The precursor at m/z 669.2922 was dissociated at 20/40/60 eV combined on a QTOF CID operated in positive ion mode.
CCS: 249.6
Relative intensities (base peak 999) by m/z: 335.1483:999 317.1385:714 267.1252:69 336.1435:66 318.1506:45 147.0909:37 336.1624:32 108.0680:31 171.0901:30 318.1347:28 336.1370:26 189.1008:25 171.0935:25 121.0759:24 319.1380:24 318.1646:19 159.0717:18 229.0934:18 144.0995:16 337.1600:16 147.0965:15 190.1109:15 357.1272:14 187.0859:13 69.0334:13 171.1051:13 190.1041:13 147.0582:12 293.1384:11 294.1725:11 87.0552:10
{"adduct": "[2M+H]+", "neutral_mass": "334.1430", "formula": "C19H18N4O2", "smiles": "CC1CC(=O)Nc2ccccc2N1Cc1nc2ccccc2c(=O)[nH]1"}
